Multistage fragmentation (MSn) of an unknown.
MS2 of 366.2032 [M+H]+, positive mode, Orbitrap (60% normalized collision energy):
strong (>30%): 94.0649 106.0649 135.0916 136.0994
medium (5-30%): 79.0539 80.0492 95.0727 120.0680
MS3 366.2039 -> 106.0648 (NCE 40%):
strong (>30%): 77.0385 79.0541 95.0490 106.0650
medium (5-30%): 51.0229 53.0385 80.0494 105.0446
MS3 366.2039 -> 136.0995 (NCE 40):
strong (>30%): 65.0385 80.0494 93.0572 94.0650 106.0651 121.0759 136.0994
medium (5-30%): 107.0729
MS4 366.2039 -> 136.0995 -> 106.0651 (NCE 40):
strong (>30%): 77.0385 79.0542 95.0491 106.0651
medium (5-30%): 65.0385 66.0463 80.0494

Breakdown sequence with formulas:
C19H24N7O+ -(C12H16N6O)-> C7H8N+
C19H24N7O+ -(C11H12N5O)-> C8H12N2+ -(CH4N)-> C7H8N+
1. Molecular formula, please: C19H23N7O
2. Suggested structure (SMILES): Cc1nnnn1C(Cc1ccccc1)C(=O)NCc1cccc(N(C)C)n1
